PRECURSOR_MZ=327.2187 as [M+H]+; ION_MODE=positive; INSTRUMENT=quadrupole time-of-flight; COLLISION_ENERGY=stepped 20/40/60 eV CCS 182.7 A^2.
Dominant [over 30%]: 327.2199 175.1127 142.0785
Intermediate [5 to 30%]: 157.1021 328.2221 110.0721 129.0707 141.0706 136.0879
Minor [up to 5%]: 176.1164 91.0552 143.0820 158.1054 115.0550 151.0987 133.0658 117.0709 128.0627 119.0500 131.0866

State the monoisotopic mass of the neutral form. 326.2107
What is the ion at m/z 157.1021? C12H13+
Notable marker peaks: 91.0552 = benzyl/tropylium
Formula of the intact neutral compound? C19H26N4O
Substructures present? amide, benzene ring
Compound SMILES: CC(NC(=O)c1ccccc1CC(C)(C)C)c1nnc2n1CCC2
